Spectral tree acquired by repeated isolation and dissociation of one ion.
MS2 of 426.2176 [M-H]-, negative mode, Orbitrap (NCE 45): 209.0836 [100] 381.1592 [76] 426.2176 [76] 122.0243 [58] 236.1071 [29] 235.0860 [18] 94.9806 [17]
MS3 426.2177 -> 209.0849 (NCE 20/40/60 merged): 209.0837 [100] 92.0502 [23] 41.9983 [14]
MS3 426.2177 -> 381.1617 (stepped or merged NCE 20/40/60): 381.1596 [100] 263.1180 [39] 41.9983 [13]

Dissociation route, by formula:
C27H28N3O2- -(C13H17N2O)-> C14H11NO-
C27H28N3O2- -(C2H7N)-> C25H21N2O2-
Elemental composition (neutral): C27H29N3O2
Predicted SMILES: Cc1ccccc1C(=O)Nc1ccc(C(=O)N2CCCC(N(C)C)c3ccccc32)cc1
Library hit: Mozavaptan
